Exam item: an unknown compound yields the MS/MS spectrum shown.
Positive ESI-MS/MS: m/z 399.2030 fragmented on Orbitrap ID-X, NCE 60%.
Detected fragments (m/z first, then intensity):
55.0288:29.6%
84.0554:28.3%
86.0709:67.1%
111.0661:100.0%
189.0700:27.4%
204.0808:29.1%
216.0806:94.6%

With [M+H]+ as the ion type, we get M = 399.2030 - 1.0073 = 398.1957.
Searched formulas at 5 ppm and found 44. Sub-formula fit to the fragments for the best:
C14H26N10O2S -0.9 ppm, 100%
C14H23F5N8 -2.2 ppm, 100%
C22H22N8 -2.6 ppm, 100%
Parsimony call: C22H22N8 (-2.6 ppm, RDBE 16) beats C14H23F5N8, which covers the fragments equally but needs more heteroatom kinds.
Given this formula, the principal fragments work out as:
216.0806 C16H10N+, loss of C6H13N7
204.0808 C15H10N+, loss of C7H13N7
189.0700 C15H9+, loss of C7H14N8
111.0661 C4H7N4+, loss of C18H16N4
86.0709 C3H8N3+, loss of C19H15N5
84.0554 C3H6N3+, loss of C19H17N5
55.0288 C2H3N2+, loss of C20H20N6
Identification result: Bisantrene (C22H22N8) with SMILES C(=NNC1=NCCN1)c1c2ccccc2c(C=NNC2=NCCN2)c2ccccc12.
